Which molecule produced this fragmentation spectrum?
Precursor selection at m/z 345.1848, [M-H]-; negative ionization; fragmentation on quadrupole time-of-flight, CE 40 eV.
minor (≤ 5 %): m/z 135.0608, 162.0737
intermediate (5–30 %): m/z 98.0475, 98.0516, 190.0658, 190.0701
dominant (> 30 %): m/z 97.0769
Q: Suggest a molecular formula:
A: C17H23FN6O
Q: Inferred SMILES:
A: CCCCn1nnnc1CNC(=O)NCC1(c2cccc(F)c2)CC1
